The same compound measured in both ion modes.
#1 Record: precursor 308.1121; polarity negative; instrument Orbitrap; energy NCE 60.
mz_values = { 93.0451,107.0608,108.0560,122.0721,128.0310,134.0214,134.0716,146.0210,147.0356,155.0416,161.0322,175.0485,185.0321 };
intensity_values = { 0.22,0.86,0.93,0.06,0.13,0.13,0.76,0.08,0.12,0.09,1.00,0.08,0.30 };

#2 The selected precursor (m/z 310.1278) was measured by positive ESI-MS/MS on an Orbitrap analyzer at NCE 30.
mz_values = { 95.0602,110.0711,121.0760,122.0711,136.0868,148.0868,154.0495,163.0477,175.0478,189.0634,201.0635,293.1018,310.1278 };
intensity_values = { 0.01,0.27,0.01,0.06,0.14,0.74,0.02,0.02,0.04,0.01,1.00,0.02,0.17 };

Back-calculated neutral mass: 309.1194 from 308.1121 as [M-H]-; 309.1205 from 310.1278 as [M+H]+.
- MolecularFormula: C14H14F3N5
- Fragmentation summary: from the [M-H]- precursor, 185.0321 C8H4F3N2-; 161.0322 C6H4F3N2-; 134.0716 C7H8N3-; 108.0560 C5H6N3-; 107.0608 C6H7N2-
- Write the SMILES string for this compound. Cc1cc(NC2CN(c3cc(C(F)(F)F)ccn3)C2)ncn1
